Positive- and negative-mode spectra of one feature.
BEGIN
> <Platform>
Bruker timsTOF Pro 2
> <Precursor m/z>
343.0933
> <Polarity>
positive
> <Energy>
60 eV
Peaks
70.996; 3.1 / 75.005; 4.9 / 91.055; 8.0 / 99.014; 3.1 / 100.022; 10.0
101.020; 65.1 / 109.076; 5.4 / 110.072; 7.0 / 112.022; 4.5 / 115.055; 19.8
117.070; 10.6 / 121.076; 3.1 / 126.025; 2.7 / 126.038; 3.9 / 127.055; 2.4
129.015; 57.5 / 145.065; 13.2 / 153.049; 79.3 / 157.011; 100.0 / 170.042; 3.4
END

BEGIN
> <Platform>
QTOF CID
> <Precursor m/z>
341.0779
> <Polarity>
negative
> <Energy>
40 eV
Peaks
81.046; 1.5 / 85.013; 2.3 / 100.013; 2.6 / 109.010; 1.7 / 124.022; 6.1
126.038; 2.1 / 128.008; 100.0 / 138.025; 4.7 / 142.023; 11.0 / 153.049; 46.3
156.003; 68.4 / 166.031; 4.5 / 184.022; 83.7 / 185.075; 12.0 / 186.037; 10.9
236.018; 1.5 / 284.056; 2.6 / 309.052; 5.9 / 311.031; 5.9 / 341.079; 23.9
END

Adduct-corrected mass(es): 342.0860 from 343.0933 as [M+H]+; 342.0852 from 341.0779 as [M-H]-.
formula: C15H16F2N2O3S
fragments: from the [M+H]+ precursor, 153.049 C7H9N2S+, 129.015 C6H3F2O+, 112.022 C5H6NS+, 101.020 C5H3F2+, 100.022 C4H6NS+
smiles: COC(C)c1nc(CN(C)C(=O)c2cc(F)c(O)c(F)c2)cs1
name: 3,5-difluoro-4-hydroxy-N-{[2-(1-methoxyethyl)-1,3-thiazol-4-yl]methyl}-N-methylbenzamide
